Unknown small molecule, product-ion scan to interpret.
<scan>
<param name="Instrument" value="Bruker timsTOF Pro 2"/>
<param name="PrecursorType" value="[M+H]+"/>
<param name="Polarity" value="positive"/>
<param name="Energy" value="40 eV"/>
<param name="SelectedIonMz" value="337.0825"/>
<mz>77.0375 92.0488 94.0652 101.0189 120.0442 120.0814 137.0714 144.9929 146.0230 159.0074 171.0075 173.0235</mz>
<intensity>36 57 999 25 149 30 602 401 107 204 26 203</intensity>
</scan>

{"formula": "C16H14F2N2O2S", "smiles": "NC(=O)c1cccc(NC(=O)CCSc2ccc(F)c(F)c2)c1"}
